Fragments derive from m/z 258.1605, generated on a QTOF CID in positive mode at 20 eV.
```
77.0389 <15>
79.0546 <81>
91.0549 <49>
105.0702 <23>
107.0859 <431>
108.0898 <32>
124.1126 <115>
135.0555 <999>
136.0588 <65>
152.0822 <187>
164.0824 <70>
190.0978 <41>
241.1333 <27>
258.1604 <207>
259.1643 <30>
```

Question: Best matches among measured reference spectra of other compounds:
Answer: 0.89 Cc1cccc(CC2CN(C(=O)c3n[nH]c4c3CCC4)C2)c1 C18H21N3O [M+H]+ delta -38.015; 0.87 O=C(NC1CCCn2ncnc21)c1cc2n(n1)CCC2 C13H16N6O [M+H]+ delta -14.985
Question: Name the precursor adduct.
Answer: [M+H-H2O]+
Question: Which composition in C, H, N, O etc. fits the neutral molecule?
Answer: C15H21N3O2
Question: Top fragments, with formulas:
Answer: 190.0978 C10H12N3O+, 164.0824 C8H10N3O+, 152.0822 C7H10N3O+, 135.0555 C7H7N2O+, 124.1126 C8H14N+, 107.0859 C8H11+, 91.0549 C7H7+, 79.0546 C6H7+
Question: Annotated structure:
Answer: O=C(NCC1(C2(O)CCC2)CC1)c1n[nH]c2c1CCC2
